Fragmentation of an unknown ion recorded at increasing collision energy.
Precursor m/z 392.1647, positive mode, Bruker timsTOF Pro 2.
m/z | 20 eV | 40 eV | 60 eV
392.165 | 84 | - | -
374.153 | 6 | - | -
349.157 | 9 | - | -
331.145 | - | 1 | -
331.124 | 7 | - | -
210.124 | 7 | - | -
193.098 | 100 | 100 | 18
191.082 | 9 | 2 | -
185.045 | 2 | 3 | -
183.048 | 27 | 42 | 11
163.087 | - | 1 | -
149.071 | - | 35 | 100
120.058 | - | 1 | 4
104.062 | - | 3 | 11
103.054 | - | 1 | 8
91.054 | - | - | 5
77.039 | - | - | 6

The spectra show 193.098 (C10H13N2O2+) as the strongest signal at low energy, with 149.071 (C8H9N2O+) taking its place at high energy.
Adduct	[M+H]+
Fragments	193.098 C10H13N2O2+, 183.048 C9H11O2S+, 149.071 C8H9N2O+, 104.062 C8H8+
Formula	C19H25N3O4S
Smiles	Cc1ccc(CNC(=O)c2nn(C)c3c2CC(C)OC3C)cc1S(C)(=O)=O
